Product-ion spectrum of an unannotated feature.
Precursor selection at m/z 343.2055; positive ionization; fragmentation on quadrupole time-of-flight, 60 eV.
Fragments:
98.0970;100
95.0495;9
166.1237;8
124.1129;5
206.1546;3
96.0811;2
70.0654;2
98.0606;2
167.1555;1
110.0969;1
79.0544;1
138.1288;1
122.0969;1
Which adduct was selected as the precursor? [M+H]+. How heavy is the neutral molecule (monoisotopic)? 342.1977. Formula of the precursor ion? C17H31N2O3S+. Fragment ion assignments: 166.1237 C10H16NO+; 124.1129 C8H14N+; 98.0970 C6H12N+; 95.0495 C6H7O+. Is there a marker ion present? 70.0654 = pyrrolinium (proline/pyrrolidine immonium). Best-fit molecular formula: C17H30N2O3S. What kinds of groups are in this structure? amide, tertiary amine, pyrrolidine. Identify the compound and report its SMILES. C(=O)(N1CCCC1C1CCCN1CC)C1(S(C)(=O)=O)CCCC1.
